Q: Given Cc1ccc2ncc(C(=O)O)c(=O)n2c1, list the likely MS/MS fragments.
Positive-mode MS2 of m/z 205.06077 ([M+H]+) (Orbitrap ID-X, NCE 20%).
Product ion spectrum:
**S (>30%)** 161.07071 [C9H9N2O+] / 187.05000 [C10H7N2O2+] / 205.06047 [C10H9N2O3+]
**M (5-30%)** 137.07079
**W (<5%)** 110.05987 / 119.06026 [C7H7N2+]
